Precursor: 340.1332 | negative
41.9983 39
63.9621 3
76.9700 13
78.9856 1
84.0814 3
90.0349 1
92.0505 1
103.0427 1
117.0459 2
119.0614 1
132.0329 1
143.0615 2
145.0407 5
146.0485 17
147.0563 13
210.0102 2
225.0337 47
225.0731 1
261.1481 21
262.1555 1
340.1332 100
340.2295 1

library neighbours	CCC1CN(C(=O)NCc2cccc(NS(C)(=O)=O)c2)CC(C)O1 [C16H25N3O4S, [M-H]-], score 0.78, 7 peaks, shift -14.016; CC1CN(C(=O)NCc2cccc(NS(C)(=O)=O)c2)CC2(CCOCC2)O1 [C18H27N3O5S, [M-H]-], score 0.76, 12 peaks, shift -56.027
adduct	[M-H]-
candidate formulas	C15H23N3O4S (-1.3 ppm), C23H19NO2 (-3.2 ppm), C14H21FN5O2P (-3.6 ppm), C15H21ClFN5O (-4.1 ppm); 26 CHNOPSFCl formulas within 5 ppm
formula	C15H23N3O4S
diagnostic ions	41.9983 = cyanate
groups	aniline nitrogen, sulfonamide, urea, benzene ring
name	N-[(3-methanesulfonamidophenyl)methyl]-2-methyl-1,4-oxazepane-4-carboxamide
smiles	S(C)(=O)(=O)Nc1cccc(CNC(=O)N2CCCOC(C)C2)c1
instrument	Orbitrap ID-X, MSn scans merged into one pseudo-MS2
collision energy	NCE 20/40/45/60 merged
